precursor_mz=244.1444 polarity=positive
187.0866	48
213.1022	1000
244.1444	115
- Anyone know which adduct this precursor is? [M+H]+
- Possible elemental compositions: C14H17N3O (-0.2 ppm), C6H19ClFN7 (-1.3 ppm), C11H18FN3O2 (-4.9 ppm)
- What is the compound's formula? C14H17N3O
- Which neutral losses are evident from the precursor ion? CH5N (methylamine) to 213.1022
- To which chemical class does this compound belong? Carbazoles
- Which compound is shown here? Frovatriptan
- 2D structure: CNC1CCc2[nH]c3ccc(C(N)=O)cc3c2C1
- Which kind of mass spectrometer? Orbitrap ID-X
- Collision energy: NCE 15%
